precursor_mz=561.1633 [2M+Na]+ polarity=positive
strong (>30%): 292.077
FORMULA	C13H13F2NO3
INSTRUMENT	Bruker timsTOF Pro 2
COLLISION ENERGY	20/40/60 eV combined
CCS	222.3
